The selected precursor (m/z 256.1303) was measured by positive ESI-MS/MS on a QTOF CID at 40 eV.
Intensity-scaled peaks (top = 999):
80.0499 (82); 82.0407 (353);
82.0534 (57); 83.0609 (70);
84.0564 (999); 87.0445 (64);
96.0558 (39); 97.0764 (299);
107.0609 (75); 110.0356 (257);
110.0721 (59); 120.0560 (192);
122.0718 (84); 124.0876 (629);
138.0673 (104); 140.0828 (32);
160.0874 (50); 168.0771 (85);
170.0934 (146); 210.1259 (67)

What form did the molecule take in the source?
[M+H]+
Formula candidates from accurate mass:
C12H13N7 (-0.9 ppm), C10H22ClNO4 (-2.8 ppm), C11H17N3O4 (+4.4 ppm), C11H17F4NO (-6.3 ppm), C11H18ClN5 (-8.0 ppm); 16 CHNOPSFCl formulas within 10 ppm
Composition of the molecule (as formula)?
C11H17N3O4
The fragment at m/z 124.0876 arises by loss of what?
C5H8O4
Report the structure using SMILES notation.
COCCC(=O)Nc1cnn(C(C)(C)C(=O)O)c1
Name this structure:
2-[4-(3-methoxypropanamido)-1H-pyrazol-1-yl]-2-methylpropanoic acid
